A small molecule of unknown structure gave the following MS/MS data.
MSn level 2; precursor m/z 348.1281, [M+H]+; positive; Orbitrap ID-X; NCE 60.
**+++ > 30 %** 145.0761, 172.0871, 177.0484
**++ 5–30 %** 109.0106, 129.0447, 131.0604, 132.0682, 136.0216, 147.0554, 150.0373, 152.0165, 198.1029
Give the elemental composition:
C19H17N5S
Predicted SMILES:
c1ccc2nc(N3CCN(c4nsc5ccccc45)CC3)cnc2c1
